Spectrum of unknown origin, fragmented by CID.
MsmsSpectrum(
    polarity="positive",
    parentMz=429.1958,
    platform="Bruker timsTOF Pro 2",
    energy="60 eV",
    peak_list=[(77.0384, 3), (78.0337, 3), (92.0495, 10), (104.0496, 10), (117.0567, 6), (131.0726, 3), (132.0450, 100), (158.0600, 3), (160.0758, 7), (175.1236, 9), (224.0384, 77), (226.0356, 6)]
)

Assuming [M+H]+, what neutral mass results? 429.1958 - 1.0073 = 428.1885 Da.
formula_candidates=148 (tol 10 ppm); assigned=C22H28N4O3S; error=+0.7 ppm; rdbe=11
Consistent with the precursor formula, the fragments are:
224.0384 C10H10NO3S+, loss of C12H19N3
175.1236 C11H15N2+, loss of C11H14N2O3S
132.0450 C8H6NO+, loss of C14H23N3O2S
104.0496 C7H6N+, loss of C15H23N3O3S
92.0495 C6H6N+, loss of C16H23N3O3S
Interpreted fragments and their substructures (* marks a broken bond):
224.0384 *C(=O)c1ccc(N2CCCS2(=O)=O)cc1
175.1236 *C1CCN(Cc2ccncc2)CC1
132.0450 *c1ccc(C(=O)N(*)C)cc1
92.0495 *Cc1ccncc1
Solution: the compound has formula C22H28N4O3S and SMILES CN(C(=O)c1ccc(N2CCCS2(=O)=O)cc1)C1CCN(Cc2ccncc2)CC1.
